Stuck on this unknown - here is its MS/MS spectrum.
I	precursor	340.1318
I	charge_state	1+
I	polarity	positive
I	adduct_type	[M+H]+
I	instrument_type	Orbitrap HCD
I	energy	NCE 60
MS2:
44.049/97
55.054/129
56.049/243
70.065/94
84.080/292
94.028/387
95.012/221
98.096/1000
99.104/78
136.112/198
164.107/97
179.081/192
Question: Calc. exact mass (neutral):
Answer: 339.1253
Question: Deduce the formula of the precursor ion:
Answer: C15H22N3O4S+
Question: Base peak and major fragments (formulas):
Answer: 179.081 C9H11N2O2+; 98.096 C6H12N+; 94.028 C5H4NO+; 84.080 C5H10N+; 70.065 C4H8N+; 56.049 C3H6N+; 55.054 C4H7+; 44.049 C2H6N+
Question: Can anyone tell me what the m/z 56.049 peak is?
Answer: C3H6N+
Question: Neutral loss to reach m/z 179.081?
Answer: C6H11NO2S
Question: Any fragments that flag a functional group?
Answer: 84.080 = tetrahydropyridinium (piperidine type)
Question: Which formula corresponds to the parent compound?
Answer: C15H21N3O4S
Question: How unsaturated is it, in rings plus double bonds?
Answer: 7
Question: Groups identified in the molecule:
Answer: sulfonamide, piperidine, furan
Question: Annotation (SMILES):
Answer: CC1CCN(S(=O)(=O)c2ccc(-c3nnc(C(C)C)o3)o2)CC1
Question: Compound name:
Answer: 4-METHYL-1-({5-[5-(PROPAN-2-YL)-1,3,4-OXADIAZOL-2-YL]FURAN-2-YL}SULFONYL)PIPERIDINE
